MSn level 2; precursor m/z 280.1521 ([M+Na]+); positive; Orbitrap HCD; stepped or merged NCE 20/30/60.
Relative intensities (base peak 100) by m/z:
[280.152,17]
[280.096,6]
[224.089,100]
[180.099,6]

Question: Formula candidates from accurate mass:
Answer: C13H23NO4 (+0.7 ppm), C14H19N5 (-4.5 ppm)
Question: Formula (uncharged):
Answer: C13H23NO4
Question: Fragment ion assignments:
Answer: 224.089 C9H15NNaO4+, 180.099 C8H15NNaO2+
Question: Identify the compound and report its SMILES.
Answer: COC(=O)CC1CCCN(C(=O)OC(C)(C)C)C1
